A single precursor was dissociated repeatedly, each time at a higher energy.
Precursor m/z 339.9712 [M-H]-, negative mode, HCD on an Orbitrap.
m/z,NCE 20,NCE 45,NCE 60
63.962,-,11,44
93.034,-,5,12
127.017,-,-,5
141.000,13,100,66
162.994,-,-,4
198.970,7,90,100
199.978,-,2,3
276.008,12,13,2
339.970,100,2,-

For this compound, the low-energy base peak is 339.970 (C13H8Cl2N3O2S-) and the high-energy base peak is 198.970 (C7H3Cl2N3-).
Formula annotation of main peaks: 198.970 C7H3Cl2N3-; 63.962 O2S-
Suggest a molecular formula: C13H9Cl2N3O2S
Can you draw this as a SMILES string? O=S(=O)(Nc1nc2cc(Cl)c(Cl)cc2[nH]1)c1ccccc1
